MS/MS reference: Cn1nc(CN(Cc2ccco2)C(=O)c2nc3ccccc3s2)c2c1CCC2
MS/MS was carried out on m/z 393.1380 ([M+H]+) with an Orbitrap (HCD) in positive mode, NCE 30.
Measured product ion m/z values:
53.0384 : 3%; 81.0331 : 98%; 135.0912 : 100%; 203.1173 : 9%; 215.1180 : 17%; 311.0972 : 3%
